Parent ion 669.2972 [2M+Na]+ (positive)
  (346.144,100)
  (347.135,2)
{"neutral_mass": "323.1533", "formula": "C17H22FNO4", "instrument": "Bruker timsTOF Pro 2", "collision_energy": "20 eV", "ccs": "234.0"}
